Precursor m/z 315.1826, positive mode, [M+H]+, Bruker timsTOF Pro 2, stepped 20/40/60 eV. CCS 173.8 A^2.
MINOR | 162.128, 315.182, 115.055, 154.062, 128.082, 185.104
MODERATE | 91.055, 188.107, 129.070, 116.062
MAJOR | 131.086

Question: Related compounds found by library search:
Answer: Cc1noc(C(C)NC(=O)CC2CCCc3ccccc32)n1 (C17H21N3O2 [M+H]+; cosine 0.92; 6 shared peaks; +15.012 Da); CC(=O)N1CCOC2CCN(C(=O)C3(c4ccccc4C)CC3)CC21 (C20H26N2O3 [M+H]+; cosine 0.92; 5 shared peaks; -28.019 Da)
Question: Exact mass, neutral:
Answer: 314.1743
Question: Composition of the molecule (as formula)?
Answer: C17H22N4O2
Question: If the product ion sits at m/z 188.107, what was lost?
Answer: C5H9N3O
Question: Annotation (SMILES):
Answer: Cc1noc(CCNC(=O)N(C)C2CCc3ccccc3C2)n1
